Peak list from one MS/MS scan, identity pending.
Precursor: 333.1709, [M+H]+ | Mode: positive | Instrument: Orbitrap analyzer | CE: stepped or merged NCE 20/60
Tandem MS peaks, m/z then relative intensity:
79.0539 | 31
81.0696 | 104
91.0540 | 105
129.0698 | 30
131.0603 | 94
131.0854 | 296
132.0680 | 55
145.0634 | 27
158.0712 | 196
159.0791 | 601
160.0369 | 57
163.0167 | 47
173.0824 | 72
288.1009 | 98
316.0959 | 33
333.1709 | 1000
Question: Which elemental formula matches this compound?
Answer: C20H20N4O
Question: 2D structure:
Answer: Cc1ccccc1C1(C(=O)NCc2ccc(-n3ccnc3)nc2)CC1
